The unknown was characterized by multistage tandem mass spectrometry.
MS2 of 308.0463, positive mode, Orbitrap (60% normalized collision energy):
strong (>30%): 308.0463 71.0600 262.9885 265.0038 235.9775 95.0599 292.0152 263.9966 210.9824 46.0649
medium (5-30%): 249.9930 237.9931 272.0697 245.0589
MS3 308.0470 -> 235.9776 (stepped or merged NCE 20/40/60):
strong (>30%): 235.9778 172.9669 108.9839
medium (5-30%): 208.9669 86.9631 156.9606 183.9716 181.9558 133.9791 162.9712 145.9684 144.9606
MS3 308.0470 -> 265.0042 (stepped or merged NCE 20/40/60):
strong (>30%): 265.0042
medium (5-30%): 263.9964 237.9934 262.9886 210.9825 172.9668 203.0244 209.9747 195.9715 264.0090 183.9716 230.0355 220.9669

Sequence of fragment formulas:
C13H12Cl2N5+ -(C2H5N)-> C11H7Cl2N4+
Which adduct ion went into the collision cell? [M+H]+. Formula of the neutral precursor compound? C13H11Cl2N5. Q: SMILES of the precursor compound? c1nc(N(C)C)c2cnn(-c3ccc(Cl)c(Cl)c3)c2n1.
